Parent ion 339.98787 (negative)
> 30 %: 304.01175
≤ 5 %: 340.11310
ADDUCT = [M+Cl]-
NEUTRAL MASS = 305.0190
FORMULA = C14H9ClFN3S
FRAGMENTS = 304.01175 C14H8ClFN3S-
SMILES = Fc1ccc(Nc2nnc(-c3ccc(Cl)cc3)s2)cc1
INSTRUMENT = Orbitrap ID-X
COLLISION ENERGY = NCE 15%
